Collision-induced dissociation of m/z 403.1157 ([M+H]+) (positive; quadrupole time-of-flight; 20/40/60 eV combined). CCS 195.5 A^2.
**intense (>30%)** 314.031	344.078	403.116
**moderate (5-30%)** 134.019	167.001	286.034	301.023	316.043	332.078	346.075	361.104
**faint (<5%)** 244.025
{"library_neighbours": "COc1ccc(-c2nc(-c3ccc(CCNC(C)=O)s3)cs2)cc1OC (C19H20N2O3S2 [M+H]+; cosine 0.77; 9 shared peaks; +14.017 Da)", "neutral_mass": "402.1072", "formula": "C20H22N2O3S2", "smiles": "CCOc1ccc(-c2nc(-c3ccc(CCNC(C)=O)s3)cs2)cc1OC"}
